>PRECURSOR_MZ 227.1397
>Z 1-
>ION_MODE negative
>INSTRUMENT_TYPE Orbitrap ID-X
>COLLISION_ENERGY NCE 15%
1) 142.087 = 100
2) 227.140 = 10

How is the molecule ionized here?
[M-H]-
Which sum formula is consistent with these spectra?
C11H20N2O3
Major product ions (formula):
142.087 C7H12NO2-
Structure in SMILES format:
CC(C)NC(=O)NC1(C(=O)O)CCCCC1
